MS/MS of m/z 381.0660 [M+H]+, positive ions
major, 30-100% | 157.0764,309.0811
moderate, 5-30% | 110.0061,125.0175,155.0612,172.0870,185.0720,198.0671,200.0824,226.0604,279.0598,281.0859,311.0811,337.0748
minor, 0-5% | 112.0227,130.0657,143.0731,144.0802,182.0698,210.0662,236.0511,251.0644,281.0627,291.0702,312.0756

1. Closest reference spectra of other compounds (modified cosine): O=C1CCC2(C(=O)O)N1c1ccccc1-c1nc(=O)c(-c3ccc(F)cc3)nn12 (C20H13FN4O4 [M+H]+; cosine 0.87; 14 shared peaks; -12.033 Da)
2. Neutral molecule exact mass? 380.0579
3. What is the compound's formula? C18H12N4O4S
4. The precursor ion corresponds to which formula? C18H13N4O4S+
5. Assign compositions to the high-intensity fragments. 309.0811 C16H13N4OS+; 291.0702 C16H11N4S+; 281.0859 C15H13N4S+; 130.0657 C9H8N+
6. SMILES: O=C1CCC2(C(=O)O)N1c1ccccc1-c1nc(=O)c(-c3cccs3)nn12
7. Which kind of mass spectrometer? Bruker timsTOF Pro 2
8. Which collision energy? 40 eV
9. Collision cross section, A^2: 180.9
